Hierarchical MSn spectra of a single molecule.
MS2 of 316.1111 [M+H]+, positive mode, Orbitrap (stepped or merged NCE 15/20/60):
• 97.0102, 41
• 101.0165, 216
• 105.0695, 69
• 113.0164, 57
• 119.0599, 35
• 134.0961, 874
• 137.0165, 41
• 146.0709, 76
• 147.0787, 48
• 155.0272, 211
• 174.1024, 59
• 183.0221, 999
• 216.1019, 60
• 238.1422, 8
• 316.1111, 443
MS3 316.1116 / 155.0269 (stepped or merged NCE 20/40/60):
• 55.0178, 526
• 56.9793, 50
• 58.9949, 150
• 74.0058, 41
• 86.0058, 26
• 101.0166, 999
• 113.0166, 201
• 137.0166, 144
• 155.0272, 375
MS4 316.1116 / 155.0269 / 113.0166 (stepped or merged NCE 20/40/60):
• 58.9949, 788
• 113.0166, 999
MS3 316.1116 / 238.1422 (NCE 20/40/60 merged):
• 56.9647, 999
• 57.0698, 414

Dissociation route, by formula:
C16H18N3O2S+, minus C10H11NO gives C6H7N2OS+, minus C2H2O gives C4H5N2S+
FORMULA: C16H17N3O2S
SMILES: Cc1ccc(N2CC(C(=O)Nc3nccs3)CC2=O)c(C)c1
